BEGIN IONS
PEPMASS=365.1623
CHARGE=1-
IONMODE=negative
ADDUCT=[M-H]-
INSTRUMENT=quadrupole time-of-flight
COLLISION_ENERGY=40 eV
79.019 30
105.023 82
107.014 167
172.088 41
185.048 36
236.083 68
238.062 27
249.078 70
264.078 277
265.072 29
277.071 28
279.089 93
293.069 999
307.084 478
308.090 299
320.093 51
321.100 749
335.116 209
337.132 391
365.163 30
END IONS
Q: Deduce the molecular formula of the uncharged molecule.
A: C20H22N4O3
Q: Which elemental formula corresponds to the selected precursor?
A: C20H21N4O3-
Q: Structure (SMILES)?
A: CCOc1ccc(C(=O)Nc2ccc3nnc(C4CCC4)n3c2)cc1OC
